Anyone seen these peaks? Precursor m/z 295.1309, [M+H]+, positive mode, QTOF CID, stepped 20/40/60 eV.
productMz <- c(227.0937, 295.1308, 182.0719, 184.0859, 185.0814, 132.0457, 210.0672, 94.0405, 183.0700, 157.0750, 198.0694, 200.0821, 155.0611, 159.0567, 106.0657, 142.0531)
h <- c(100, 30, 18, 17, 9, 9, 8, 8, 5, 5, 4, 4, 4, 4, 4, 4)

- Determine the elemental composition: C15H14N6O
- Molecular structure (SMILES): C(c1cccc(NC(=O)c2nccnc2N)c1)n1ccnc1
